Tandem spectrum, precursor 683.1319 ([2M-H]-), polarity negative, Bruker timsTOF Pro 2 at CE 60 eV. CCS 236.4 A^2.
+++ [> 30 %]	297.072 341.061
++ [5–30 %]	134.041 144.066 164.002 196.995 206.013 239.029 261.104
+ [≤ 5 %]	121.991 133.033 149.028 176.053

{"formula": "C14H15FN2O5S", "fragments": "341.061 C14H14FN2O5S-; 297.072 C13H14FN2O3S-; 134.041 C8H5FN-", "smiles": "O=C(O)CC1COCCN1S(=O)(=O)c1c[nH]c2cccc(F)c12"}
